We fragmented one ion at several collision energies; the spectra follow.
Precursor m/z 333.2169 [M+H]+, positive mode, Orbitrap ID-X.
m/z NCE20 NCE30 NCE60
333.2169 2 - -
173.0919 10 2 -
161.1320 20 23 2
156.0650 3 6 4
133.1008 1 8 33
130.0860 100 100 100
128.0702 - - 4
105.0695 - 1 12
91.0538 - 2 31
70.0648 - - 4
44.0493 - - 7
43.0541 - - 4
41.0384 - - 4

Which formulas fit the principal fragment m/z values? 173.0919 C7H13N2O3+, 161.1320 C12H17+, 133.1008 C10H13+, 130.0860 C6H12NO2+, 105.0695 C8H9+, 91.0538 C7H7+. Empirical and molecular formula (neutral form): C19H28N2O3. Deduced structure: CCC(NC(=O)N1CC2COCC(C1)O2)c1ccc(C(C)C)cc1.
